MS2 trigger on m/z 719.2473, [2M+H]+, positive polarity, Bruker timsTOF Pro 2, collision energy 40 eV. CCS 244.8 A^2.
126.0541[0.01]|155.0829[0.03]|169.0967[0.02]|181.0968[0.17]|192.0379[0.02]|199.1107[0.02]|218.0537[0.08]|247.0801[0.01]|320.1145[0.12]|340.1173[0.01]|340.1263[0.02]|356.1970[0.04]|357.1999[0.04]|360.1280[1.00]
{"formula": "C14H16F3N5O3", "precursor_ion": "C28H33F6N10O6+", "rdbe": "8", "smiles": "FC(F)(F)c1[nH]cnc1C(=O)N1CC(N2CC(C(=O)NC)CC2=O)C1"}
